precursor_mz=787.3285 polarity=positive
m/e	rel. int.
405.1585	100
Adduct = [2M+Na]+
Neutral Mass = 382.1693
Formula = C22H23FN2O3
Instrument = Bruker timsTOF Pro 2
Collision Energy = 20 eV
Ccs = 267.1
